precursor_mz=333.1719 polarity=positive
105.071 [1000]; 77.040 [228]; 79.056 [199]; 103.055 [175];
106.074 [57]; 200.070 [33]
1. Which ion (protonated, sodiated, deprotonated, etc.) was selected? [M+H]+
2. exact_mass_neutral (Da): 332.1637
3. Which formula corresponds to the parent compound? C20H20N4O
4. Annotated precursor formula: C20H21N4O+
5. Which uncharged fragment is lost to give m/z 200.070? C10H13
6. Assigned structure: CCCc1nc2c3ccccc3n(Cc3ccc(C)cc3)c(=O)n2n1
7. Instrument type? Bruker timsTOF Pro 2
8. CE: 60 eV
9. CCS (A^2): 184.7
